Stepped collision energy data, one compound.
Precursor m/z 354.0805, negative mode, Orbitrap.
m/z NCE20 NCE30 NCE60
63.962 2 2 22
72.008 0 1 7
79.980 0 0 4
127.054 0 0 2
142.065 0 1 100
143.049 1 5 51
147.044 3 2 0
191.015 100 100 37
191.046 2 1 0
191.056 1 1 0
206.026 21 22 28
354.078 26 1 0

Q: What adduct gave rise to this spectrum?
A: [M-H]-
Q: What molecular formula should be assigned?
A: C19H17NO4S
Q: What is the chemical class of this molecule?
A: Carboxylic acids and derivatives / Amino acids, peptides, and analogues
Q: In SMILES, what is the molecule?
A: C(c1ccccc1)C(NS(=O)(=O)c1ccc2ccccc2c1)C(=O)O
